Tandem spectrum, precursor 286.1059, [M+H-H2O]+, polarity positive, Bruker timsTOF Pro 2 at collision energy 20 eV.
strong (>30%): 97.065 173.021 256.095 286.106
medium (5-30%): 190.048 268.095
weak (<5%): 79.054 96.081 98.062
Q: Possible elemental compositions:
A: C7H16F3N7OS (+0.9 ppm), C10H22ClNO7 (+2.3 ppm), C14H16F3NO3 (+3.2 ppm), C11H21Cl2F2N3 (+3.7 ppm); 42 CHNOPSFCl formulas within 10 ppm
Q: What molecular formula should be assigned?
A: C14H16F3NO3
Q: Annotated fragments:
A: 268.095 C14H13F3NO+; 256.095 C13H13F3NO+; 190.048 C8H7F3NO+; 173.021 C8H4F3O+; 97.065 C6H9O+; 96.081 C6H10N+; 79.054 C6H7+
Q: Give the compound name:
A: N-[(4-hydroxyoxan-4-yl)methyl]-4-(trifluoromethyl)benzamide
Q: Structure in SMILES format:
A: O=C(NCC1(O)CCOCC1)c1ccc(C(F)(F)F)cc1
